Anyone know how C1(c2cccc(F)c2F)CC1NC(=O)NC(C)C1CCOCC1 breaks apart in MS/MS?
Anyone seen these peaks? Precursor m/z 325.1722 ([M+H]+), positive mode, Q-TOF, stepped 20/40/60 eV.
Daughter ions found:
strong, above 30% of base peak: [170.0782 [C9H10F2N+],153.0516 [C9H7F2+]]
medium, 5-30%: [127.0359 [C7H5F2+],133.0453 [C9H6F+],113.0964 [C7H13O+],325.1722 [C17H23F2N2O2+],95.0858 [C7H11+],130.1230 [C7H16NO+],151.0358 [C9H5F2+]]
weak, below 5%: [135.0485,155.0546 [C8H7F2N+],213.0836 [C10H11F2N2O+],156.1022 [C8H14NO2+],150.0720]
